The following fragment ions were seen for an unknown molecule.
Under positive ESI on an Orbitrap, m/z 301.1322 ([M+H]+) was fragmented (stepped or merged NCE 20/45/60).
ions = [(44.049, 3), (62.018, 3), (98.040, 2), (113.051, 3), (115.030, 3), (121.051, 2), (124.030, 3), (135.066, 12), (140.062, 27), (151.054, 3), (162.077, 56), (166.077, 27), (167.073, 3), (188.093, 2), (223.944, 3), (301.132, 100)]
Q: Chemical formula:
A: C13H13FN8
Q: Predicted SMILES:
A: Fc1cnc(N2CCN(c3ncnc4nc[nH]c34)CC2)nc1
